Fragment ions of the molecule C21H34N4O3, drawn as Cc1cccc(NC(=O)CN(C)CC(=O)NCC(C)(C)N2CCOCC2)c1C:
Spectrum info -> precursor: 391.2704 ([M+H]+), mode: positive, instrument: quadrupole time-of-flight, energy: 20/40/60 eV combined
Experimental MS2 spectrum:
BIG PEAKS, >30%: 134.0970 [C9H12N+], 155.1186 [C8H15N2O+], 391.2721 [C21H35N4O3+]. MID-SIZE PEAKS, 5-30%: 84.0814 [C5H10N+], 205.1343 [C12H17N2O+], 304.2032 [C17H26N3O2+]. SMALL PEAKS, <5%: 127.1237 [C7H15N2+], 183.1137 [C9H15N2O2+].
